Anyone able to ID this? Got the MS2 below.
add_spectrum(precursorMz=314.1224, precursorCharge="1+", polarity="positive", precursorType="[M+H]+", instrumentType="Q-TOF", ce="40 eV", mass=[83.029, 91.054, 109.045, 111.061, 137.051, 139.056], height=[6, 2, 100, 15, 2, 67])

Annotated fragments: 139.056 C8H8FO+; 111.061 C7H8F+; 109.045 C7H6F+; 83.029 C5H4F+. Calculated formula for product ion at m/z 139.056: C8H8FO+. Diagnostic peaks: 109.045 = fluorobenzyl, 91.054 = benzyl/tropylium. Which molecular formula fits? C15H20FNO3S. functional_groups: amide, methoxy, benzene ring, aryl fluoride. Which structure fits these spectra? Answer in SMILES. COc1ccc(F)cc1CS(=O)CC(=O)NC1CCCC1.
